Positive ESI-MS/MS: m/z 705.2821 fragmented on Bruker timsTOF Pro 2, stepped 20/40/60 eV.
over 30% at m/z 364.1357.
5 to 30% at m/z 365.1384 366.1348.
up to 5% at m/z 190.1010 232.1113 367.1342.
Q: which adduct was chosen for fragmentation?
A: [2M+Na]+
Q: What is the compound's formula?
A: C17H24FNO3S
Q: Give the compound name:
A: 2-(cyclopentanesulfonyl)-N-[2-(4-fluorophenyl)-2-methylpropyl]acetamide
Q: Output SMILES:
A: CC(C)(CNC(=O)CS(=O)(=O)C1CCCC1)c1ccc(F)cc1
